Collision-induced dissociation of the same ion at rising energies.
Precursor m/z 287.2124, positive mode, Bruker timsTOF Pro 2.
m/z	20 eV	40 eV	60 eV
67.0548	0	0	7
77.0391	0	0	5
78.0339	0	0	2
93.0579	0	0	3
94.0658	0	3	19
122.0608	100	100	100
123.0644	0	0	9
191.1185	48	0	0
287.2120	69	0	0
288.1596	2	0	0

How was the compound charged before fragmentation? [M+H-H2O]+
Peak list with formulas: 191.1185 C11H15N2O+, 122.0608 C7H8NO+, 94.0658 C6H8N+
Candidate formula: C18H28N2O2
Candidate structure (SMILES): C1(C)(O)CCCCC1C1CCCN1C(=O)c1ccc(C)n1C
